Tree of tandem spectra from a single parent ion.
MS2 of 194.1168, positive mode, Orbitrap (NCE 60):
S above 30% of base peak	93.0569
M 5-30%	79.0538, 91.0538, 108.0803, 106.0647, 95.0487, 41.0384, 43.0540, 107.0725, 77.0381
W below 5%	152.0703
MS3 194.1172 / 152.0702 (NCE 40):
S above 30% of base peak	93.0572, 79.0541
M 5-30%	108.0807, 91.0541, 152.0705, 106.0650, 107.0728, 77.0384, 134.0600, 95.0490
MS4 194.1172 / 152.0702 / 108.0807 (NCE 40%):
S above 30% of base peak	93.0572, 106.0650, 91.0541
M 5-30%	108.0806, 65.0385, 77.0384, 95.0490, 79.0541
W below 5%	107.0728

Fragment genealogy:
C11H16NO2+, minus C3H6 gives C8H10NO2+, minus CO2 gives C7H10N+
1. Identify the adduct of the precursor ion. [M+H]+
2. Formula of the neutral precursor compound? C11H15NO2
3. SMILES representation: Cc1c(NC(C)C)cccc1C(=O)O
4. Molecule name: 2-methyl-3-[(propan-2-yl)amino]benzoic acid
